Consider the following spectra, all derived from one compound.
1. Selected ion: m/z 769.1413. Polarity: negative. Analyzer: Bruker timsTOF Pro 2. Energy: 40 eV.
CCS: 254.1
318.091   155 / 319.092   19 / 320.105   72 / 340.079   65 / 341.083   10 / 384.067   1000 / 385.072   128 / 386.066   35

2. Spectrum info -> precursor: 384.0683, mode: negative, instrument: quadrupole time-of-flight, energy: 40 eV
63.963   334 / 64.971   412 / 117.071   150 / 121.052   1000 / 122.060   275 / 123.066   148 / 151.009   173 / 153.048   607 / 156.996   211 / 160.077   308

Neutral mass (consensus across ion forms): 385.0743 from 769.1413 as [2M-H]-, 385.0756 from 384.0683 as [M-H]-
Best-fit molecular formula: C17H20ClNO5S. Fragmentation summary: from the [M-H]- precursor, 160.077 C10H10NO-; 153.048 C9H10Cl-; 117.071 C9H9-; 64.971 HO2S-; 63.963 O2S-. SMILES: CC(C)(C(=O)N1CC2(C1)C(C(=O)O)CCS2(=O)=O)c1ccccc1Cl.
